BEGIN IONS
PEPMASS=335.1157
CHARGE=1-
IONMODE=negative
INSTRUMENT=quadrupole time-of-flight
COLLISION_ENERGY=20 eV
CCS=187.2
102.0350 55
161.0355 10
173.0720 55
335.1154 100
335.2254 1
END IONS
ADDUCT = [M-H]-
CANDIDATE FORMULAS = C18H16N4O3 (+2.2 ppm), C13H16F4N4O2 (+6.1 ppm), C15H17F5N2O (-9.3 ppm); 66 CHNOPSFCl formulas within 10 ppm
FORMULA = C18H16N4O3
SMILES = CCn1nc(C(=O)Nc2ccc(C(N)=O)cc2)c2ccccc2c1=O
